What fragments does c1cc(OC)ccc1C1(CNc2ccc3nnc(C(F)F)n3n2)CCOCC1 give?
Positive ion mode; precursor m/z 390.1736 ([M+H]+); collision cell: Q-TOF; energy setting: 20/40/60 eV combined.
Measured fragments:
30-100%: 186.0596 [C6H6F2N5+] 390.1747 [C19H22F2N5O2+]
5-30%: 121.0654 166.0532 171.0485 [C6H5F2N4+]
0-5%: 151.0420 [C6H4FN4+] 198.0593 [C7H6F2N5+] 199.0668
Ion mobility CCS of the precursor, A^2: 191.2
